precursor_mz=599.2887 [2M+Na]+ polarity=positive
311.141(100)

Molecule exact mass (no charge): 288.1508. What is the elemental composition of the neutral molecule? C13H24N2O3S. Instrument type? Bruker timsTOF Pro 2. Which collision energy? 40 eV. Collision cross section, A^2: 243.8.
